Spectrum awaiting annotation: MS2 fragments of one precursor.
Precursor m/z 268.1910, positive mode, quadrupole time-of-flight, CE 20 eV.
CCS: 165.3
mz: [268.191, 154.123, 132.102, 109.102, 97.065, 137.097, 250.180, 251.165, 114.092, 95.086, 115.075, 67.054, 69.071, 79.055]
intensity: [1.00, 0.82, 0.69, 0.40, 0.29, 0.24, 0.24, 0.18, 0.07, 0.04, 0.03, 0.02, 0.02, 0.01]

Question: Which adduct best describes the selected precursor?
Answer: [M+H]+
Question: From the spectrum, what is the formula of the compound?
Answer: C15H25NO3
Question: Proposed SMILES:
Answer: O=C(CC1CC2CCC1C2)NC1(CO)CCOCC1
